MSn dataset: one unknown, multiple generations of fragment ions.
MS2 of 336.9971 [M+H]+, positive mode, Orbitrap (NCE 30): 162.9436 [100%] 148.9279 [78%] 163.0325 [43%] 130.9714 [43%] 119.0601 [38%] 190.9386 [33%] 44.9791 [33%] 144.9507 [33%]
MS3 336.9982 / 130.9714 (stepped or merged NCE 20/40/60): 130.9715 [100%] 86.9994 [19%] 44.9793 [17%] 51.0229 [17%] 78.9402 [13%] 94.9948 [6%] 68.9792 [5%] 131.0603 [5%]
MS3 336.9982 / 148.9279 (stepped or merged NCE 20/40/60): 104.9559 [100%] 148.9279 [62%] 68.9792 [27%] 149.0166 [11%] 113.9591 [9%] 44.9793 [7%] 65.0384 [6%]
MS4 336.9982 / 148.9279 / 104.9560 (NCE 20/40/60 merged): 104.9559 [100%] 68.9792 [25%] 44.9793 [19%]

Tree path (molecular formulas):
C13H10ClN4OS2+, minus C8H6N4OS gives C5H4ClS+
formula	C13H9ClN4OS2
smiles	c1ccccc1-n1nnnc1SCC(=O)c1ccc(Cl)s1
